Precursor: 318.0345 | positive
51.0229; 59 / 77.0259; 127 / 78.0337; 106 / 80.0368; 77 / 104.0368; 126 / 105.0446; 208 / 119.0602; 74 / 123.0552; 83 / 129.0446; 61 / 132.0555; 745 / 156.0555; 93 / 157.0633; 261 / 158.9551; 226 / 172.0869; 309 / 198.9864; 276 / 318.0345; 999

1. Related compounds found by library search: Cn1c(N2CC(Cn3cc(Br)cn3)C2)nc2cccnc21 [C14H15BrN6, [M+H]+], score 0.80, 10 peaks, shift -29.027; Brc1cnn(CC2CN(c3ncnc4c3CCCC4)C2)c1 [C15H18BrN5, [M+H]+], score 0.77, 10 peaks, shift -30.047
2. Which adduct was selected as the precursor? [M+H]+
3. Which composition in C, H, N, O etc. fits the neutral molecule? C13H12BrN5
4. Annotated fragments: 198.9864 C7H8BrN2+, 172.0869 C10H10N3+, 158.9551 C4H4BrN2+, 157.0633 C9H7N3+, 132.0555 C7H6N3+, 105.0446 C6H5N2+, 104.0368 C6H4N2+, 77.0259 C5H3N+
5. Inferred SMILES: N#Cc1cc(N2CC(Cn3cc(Br)cn3)C2)ccn1
6. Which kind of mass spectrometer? Orbitrap ID-X, MSn scans merged into one pseudo-MS2
7. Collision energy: NCE 20/40/45/60 merged
